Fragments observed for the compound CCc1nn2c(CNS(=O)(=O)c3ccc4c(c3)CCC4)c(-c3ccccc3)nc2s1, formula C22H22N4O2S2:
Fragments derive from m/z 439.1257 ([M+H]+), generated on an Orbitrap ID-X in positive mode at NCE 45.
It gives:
145.076 [4]; 181.032 [4]; 187.032 [20]; 202.043 [8]; 203.051 [3]; 230.075 [33]; 242.075 [100]; 439.125 [6]
